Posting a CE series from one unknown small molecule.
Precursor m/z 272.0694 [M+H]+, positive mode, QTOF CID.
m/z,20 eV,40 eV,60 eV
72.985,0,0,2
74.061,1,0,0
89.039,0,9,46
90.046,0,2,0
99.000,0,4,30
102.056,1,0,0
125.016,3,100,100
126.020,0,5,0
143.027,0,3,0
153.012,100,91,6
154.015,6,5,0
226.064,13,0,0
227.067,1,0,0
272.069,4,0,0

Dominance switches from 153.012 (C8H6ClO+) to 125.016 (C7H6Cl+) across the collision energy range.
{"fragments": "226.064 C11H13ClNO2+, 153.012 C8H6ClO+, 125.016 C7H6Cl+, 89.039 C7H5+", "formula": "C12H14ClNO4", "smiles": "Cc1cc(Cl)cc(C(=O)NCC(C)(O)C(=O)O)c1", "name": "3-[(3-chloro-5-methylphenyl)formamido]-2-hydroxy-2-methylpropanoic acid"}
